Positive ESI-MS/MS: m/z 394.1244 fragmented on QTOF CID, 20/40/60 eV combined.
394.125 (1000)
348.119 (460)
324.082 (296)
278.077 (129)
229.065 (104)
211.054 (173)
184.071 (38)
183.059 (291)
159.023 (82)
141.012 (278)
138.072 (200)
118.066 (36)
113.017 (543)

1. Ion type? [M+H]+
2. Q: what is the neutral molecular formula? C18H20FN3O4S
3. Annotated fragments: 348.119 C17H19FN3O2S+; 324.082 C14H15FN3O3S+; 138.072 C8H9FN+
4. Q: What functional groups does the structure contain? carboxylic acid, amide, benzene ring, thiazole, aryl fluoride
5. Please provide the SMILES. CC(C)C(=O)Nc1nc(CC(=O)NC(Cc2ccc(F)cc2)C(=O)O)cs1
